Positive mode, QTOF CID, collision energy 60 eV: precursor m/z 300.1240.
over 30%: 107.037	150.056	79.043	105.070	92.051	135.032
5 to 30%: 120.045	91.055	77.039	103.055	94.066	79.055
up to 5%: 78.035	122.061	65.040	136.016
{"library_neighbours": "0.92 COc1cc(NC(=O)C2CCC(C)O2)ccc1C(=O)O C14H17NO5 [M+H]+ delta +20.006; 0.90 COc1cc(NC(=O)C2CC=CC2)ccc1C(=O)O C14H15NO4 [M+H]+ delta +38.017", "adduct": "[M+H]+", "neutral_mass": "299.1158", "candidate_formulas": "C17H17NO4 (+3.2 ppm), C12H18ClN5O2 (+6.1 ppm), C11H18N5O3P (+6.7 ppm), C18H18FNS (+7.8 ppm); 32 CHNOPSFCl formulas within 10 ppm", "formula": "C17H17NO4", "fragments": "150.056 C8H8NO2+, 107.037 C6H5NO+, 105.070 C8H9+", "diagnostic_ions": "91.055 = benzyl/tropylium, 77.039 = phenyl", "smiles": "COc1cc(NC(=O)CCc2ccccc2)ccc1C(=O)O"}
